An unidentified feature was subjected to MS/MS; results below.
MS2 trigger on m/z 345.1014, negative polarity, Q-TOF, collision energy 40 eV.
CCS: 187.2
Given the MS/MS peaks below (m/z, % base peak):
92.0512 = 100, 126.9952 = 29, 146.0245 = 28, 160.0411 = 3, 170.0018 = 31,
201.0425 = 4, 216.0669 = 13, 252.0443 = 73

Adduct [M-H]- -> M = 345.1014 + 1.0073 = 346.1087 Da
Formula: C18H19ClN2O3, +0.7 ppm, RDBE 10 (one of 90 candidates at 10 ppm).
Can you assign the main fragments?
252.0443 C12H11ClNO3-, loss of C6H7N
216.0669 C12H10NO3-, loss of C6H8ClN
170.0018 C7H5ClNO2-, loss of C11H13NO
160.0411 C9H6NO2-, loss of C9H12ClNO
146.0245 C8H4NO2-, loss of C10H14ClNO
126.9952 C6H4ClO-, loss of C12H14N2O2
92.0512 C6H6N-, loss of C12H12ClNO3
The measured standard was 1-(2-chloro-5-hydroxybenzoyl)-4-[(pyridin-4-yl)methyl]piperidin-4-ol (C18H19ClN2O3), SMILES O=C(c1cc(O)ccc1Cl)N1CCC(O)(Cc2ccncc2)CC1.
